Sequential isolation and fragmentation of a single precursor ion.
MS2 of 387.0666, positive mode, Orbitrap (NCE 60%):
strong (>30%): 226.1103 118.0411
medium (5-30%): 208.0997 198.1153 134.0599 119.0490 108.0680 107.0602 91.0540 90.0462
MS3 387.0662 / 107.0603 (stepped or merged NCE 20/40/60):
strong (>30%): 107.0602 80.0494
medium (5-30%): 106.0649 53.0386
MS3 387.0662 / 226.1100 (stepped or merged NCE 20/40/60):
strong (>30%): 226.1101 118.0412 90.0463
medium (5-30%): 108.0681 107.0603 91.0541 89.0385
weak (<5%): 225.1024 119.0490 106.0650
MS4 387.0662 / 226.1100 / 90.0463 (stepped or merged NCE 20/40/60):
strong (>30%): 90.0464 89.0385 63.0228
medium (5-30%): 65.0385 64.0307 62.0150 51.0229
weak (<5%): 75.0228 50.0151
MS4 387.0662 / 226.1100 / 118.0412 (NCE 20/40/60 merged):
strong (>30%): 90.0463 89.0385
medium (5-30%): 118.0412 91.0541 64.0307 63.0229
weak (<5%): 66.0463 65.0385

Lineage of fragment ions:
C20H17Cl2N2O2+, minus C14H10Cl2O2 gives C6H7N2+
C20H17Cl2N2O2+, minus C6H3Cl2O gives C14H14N2O+, minus C7H8N2O gives C7H6+
C20H17Cl2N2O2+, minus C6H3Cl2O gives C14H14N2O+, minus C6H8N2 gives C8H6O+
Adduct	[M+H]+
Formula	C20H16Cl2N2O2
Smiles	O=C(NCc1ccccn1)c1ccc(COc2cc(Cl)ccc2Cl)cc1
